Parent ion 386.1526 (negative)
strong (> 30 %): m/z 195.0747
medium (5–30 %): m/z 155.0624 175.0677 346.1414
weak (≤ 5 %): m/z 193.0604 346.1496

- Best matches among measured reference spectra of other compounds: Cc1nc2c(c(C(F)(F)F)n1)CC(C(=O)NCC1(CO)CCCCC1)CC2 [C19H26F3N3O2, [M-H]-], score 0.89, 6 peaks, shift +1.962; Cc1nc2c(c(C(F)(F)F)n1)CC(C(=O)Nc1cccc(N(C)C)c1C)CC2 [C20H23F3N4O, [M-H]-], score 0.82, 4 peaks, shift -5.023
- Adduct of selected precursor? [M-H]-
- what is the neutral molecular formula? C18H24F3N3OS
- Product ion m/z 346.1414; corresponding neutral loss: F2H2
- Molecular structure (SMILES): FC(F)(F)c1nc(C)nc2c1CC(C(=O)NC1CCCC(SC)C1)CC2
- Instrument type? Bruker timsTOF Pro 2
- Which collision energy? 40 eV
- Collision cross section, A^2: 178.6
